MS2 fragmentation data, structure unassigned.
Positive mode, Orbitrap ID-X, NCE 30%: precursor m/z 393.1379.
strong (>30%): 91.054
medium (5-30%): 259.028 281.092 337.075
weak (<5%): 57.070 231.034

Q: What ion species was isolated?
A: [M+H]+
Q: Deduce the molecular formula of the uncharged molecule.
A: C21H20N4O2S
Q: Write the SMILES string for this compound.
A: CCC(C)Sc1nnc(-c2nn(Cc3ccccc3)c(=O)c3ccccc23)o1
Q: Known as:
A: 2-benzyl-4-[5-(butan-2-ylsulfanyl)-1,3,4-oxadiazol-2-yl]-1,2-dihydrophthalazin-1-one
